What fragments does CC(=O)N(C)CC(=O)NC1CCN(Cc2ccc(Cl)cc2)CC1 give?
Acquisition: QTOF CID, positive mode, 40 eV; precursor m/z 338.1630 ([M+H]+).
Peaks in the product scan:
# mz  Relative  Annotation
86.0610  158  C4H8NO+
114.0555  121  C5H8NO2+
125.0158  1000  C7H6Cl+
208.0894  180  C12H15ClN+
225.1159  40  C12H18ClN2+
296.1523  30  C15H23ClN3O+
CCS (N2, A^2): 179.7
